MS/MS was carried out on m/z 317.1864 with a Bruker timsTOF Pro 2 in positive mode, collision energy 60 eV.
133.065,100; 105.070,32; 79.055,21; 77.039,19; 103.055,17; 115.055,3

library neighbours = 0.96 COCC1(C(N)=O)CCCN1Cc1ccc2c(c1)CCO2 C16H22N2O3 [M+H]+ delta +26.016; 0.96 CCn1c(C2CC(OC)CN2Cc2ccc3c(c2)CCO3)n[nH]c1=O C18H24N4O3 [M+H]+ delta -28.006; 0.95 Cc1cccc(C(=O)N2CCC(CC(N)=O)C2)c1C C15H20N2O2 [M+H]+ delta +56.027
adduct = [M+H]+
formula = C18H24N2O3
name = 1-[(2,3-dihydro-1-benzofuran-5-yl)methyl]-4-(oxolane-2-carbonyl)piperazine
smiles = O=C(C1CCCO1)N1CCN(Cc2ccc3c(c2)CCO3)CC1
